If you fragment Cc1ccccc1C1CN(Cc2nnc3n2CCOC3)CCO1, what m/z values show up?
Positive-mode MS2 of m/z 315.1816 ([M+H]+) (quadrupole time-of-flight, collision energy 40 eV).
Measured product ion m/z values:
m/z & norm. int. & label \\
91.055 & 0.044 & C7H7+ \\
105.070 & 0.176 & C8H9+ \\
115.055 & 0.028 & C9H7+ \\
117.070 & 0.210 & C9H9+ \\
119.086 & 0.167 & C9H11+ \\
126.067 & 0.021 & C5H8N3O+ \\
128.062 & 0.043 & C10H8+ \\
130.066 & 0.036 & C9H8N+ \\
131.083 & 0.219 &  \\
143.086 & 0.046 & C11H11+ \\
144.082 & 0.050 & C10H10N+ \\
145.089 & 0.082 & C10H11N+ \\
158.097 & 0.026 & C11H12N+ \\
160.113 & 0.329 & C11H14N+ \\
188.108 & 0.024 & C12H14NO+ \\
190.123 & 1.000 & C12H16NO+ \\
